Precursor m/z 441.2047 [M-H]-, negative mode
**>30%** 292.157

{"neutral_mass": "442.2117", "candidate_formulas": "C25H26N6O2 (+0.6 ppm), C24H36ClFO2S (+2.5 ppm), C30H28F2O (+2.6 ppm), C24H31ClN4O2 (-3.6 ppm), C20H40FO3PS2 (-4.7 ppm); 68 CHNOPSFCl formulas within 5 ppm", "formula": "C25H26N6O2", "fragments": "292.157 C17H18N5-", "groups": "methoxy, urea, benzene ring, pyridine, pyrrolidine", "smiles": "COc1ccc(NC(=O)N2CCC3(C2)Nc2cccnc2N=C3NCc2ccccc2)cc1", "instrument": "Orbitrap ID-X", "collision_energy": "NCE 15%"}
